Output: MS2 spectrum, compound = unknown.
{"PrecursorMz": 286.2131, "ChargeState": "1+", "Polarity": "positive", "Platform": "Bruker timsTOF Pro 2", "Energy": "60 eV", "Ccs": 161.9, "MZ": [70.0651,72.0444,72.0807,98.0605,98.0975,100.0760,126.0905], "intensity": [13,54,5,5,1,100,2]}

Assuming [M+H]+, subtracting the adduct gives 286.2131 - 1.0073 = 285.2058 Da for the neutral.
There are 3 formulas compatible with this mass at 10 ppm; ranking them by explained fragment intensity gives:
C14H27N3O3 +2.0 ppm, 100%
C12H24FN7 -6.7 ppm, 100%
C14H27F4N -7.5 ppm, 3%
Although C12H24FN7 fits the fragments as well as C14H27N3O3 does, the formula is C14H27N3O3 (+2.0 ppm, RDBE 3).
Peak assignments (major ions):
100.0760 C5H10NO+, loss of C9H18N2O2; methylene-morpholinium
98.0605 C5H8NO+, loss of C9H20N2O2
72.0807 C4H10N+, loss of C10H18N2O3
72.0444 C3H6NO+, loss of C11H22N2O2
70.0651 C4H8N+, loss of C10H20N2O3
Candidate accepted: CCN(CC)C(=O)N1CCOC(CN2CCOCC2)C1, C14H27N3O3.
